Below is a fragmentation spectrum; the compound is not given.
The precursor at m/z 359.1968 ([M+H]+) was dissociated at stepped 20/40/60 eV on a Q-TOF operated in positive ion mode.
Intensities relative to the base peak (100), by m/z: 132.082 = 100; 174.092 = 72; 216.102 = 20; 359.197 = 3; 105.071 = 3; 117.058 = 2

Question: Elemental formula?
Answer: C20H26N2O4
Question: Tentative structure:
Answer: CC(=O)N1CCc2ccccc2C1CC(=O)NC1(C(=O)O)CCCCC1
